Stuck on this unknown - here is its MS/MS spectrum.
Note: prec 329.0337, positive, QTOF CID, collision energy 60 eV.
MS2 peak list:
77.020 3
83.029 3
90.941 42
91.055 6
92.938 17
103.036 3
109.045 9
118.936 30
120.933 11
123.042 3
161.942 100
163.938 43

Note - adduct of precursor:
[M+H]+
What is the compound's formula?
C11H12ClF3N2O2S
Any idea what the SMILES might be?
O=C(c1snc(O)c1Cl)N1CCCC(CC(F)(F)F)C1
